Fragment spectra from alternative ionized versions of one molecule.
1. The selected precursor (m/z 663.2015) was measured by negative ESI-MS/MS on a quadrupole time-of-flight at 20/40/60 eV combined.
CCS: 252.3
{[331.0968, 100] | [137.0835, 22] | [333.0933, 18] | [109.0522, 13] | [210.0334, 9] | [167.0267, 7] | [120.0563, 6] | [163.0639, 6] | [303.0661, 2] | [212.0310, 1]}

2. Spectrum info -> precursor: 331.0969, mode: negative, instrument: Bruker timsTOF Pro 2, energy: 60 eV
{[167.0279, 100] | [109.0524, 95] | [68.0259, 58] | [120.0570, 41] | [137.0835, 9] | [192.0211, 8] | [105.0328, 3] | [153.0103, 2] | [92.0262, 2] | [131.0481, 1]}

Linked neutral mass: 332.1044 from 663.2015 as [2M-H]-; 332.1042 from 331.0969 as [M-H]-
{"formula": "C16H17ClN4O2", "fragments": "from the [M-H]- precursor, 167.0279 C9H8ClO-, 137.0835 C6H9N4-, 120.0570 C6H6N3-, 109.0524 C4H5N4-, 68.0259 C2H2N3-", "smiles": "O=C(NC1(c2nnc[nH]2)CCC1)C1COc2ccc(Cl)cc2C1"}
